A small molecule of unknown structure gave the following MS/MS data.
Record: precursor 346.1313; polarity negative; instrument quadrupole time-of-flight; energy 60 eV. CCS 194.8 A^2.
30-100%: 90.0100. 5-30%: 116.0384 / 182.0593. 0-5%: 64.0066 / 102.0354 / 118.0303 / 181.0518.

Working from [M-H]-: M = 346.1313 + 1.0073 = 347.1386 Da.
Entry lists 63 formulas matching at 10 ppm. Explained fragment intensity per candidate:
C19H17N5O2 +1.0 ppm, 100%
C16H18FN5O3 -2.3 ppm, 100%
C14H18ClN9 +3.5 ppm, 100%
NOTE: C19H17N5O2 and C14H18ClN9 tie on coverage -> reporting C19H17N5O2 (+1.0 ppm, RDBE 14)
How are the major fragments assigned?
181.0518 C10H5N4-, loss of C9H11NO2
90.0100 C4N3-, loss of C15H16N2O2
Which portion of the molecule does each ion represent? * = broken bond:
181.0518 *c1ccc(-n2ncc(C#N)c2N)cc1
90.0100 *c1c(C#N)cnn1*
The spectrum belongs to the C19H17N5O2 compound COc1ccccc1CNC(=O)c1ccc(-n2ncc(C#N)c2N)cc1.
